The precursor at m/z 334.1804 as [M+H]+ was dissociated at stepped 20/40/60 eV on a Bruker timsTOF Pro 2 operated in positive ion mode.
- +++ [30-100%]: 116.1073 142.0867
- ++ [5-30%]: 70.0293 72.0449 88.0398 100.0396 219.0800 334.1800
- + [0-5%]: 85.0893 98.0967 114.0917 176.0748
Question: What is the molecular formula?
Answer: C14H27N3O4S
Question: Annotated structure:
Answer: CCC1COCCN1C(=O)NCC1CCN(S(C)(=O)=O)CC1
